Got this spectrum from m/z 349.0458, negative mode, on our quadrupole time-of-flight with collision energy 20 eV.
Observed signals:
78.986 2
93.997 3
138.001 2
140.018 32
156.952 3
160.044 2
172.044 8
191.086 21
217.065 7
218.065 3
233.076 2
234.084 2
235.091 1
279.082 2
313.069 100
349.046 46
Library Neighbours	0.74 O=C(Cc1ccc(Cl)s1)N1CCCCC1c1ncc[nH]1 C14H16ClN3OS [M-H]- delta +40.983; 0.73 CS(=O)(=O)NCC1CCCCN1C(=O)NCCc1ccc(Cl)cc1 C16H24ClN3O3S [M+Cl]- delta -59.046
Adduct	[M-H]-
Neutral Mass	350.0526
Candidate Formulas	C13H19ClN2O3S2 (+1.5 ppm), C11H8ClFN10O (-7.0 ppm), C11H10ClF3N6O2 (+7.1 ppm); 138 CHNOPSFCl formulas within 10 ppm
Formula	C13H19ClN2O3S2
Fragments	313.069 C13H17N2O3S2-, 191.086 C7H15N2O2S-, 140.018 C6H6NOS-
Groups	amide, sulfonamide, thiophene, aryl chloride
Smiles	CS(=O)(=O)NC1CCCC1CNC(=O)Cc1ccc(Cl)s1
